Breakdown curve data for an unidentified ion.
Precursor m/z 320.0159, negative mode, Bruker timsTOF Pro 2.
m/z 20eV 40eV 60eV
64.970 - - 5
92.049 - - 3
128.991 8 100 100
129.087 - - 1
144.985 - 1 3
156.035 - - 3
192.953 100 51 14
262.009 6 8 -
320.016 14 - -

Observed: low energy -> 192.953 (C6H3ClFO2S-) base peak; high energy -> 128.991 (C6H3ClF-) base peak.
1. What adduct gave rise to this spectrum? [M-H]-
2. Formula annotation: C12H13ClFNO4S
3. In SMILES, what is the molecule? O=C(O)CN(CC1CC1)S(=O)(=O)c1ccc(F)c(Cl)c1
